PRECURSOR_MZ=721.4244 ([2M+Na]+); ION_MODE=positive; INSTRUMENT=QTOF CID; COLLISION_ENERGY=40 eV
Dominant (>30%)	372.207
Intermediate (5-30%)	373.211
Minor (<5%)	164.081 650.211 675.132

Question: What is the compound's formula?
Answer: C19H28FN3O2
Question: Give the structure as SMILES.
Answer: CC(C)(CNC(=O)N(Cc1ccccc1F)C1CC1)N1CCOCC1
